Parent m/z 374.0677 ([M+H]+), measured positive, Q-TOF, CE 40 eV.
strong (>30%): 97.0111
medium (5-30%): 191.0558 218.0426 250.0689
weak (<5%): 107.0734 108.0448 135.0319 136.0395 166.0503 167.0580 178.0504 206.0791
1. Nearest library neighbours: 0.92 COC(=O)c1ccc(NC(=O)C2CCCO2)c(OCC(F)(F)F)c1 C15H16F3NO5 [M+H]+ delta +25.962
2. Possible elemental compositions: C16H14F3NO4S (+2.3 ppm), C12H14F3NO9 (-4.4 ppm), C8H19ClF3N5O2S2 (-4.4 ppm); 144 CHNOPSFCl formulas within 10 ppm
3. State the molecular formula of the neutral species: C16H14F3NO4S
4. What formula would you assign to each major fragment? 250.0689 C10H11F3NO3+; 218.0426 C9H7F3NO2+; 167.0580 C8H9NO3+; 97.0111 C5H5S+
5. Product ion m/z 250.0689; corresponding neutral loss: C6H4OS
6. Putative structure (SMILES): COC(=O)c1ccc(NC(=O)Cc2ccsc2)c(OCC(F)(F)F)c1
7. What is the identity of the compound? methyl 4-[2-(thiophen-3-yl)acetamido]-3-(2,2,2-trifluoroethoxy)benzoate
